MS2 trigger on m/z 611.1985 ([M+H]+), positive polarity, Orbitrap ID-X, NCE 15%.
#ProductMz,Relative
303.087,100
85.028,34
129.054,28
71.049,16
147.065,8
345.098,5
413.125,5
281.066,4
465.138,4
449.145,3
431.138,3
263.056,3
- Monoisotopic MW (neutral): 610.1898
- Assign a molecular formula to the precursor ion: C28H35O15+
- Can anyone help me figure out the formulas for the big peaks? 303.087 C16H15O6+, 147.065 C6H11O4+, 129.054 C6H9O3+, 85.028 C4H5O2+, 71.049 C4H7O+
- Formula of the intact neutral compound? C28H34O15
- Assigned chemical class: Flavonoids / Flavonoid glycosides
- Assign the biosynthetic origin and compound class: Shikimates and Phenylpropanoids > Flavonoids > Flavanones
- Structural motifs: ketone; phenol; alcohol; methoxy; glycoside; benzene ring
- Can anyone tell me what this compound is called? hesperidin
- Assigned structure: C1(O)C(OCC2OC(Oc3cc(O)c4c(c3)OC(c3ccc(OC)c(O)c3)CC4=O)C(O)C(O)C2O)OC(C)C(O)C1O
- Producer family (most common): Rutaceae
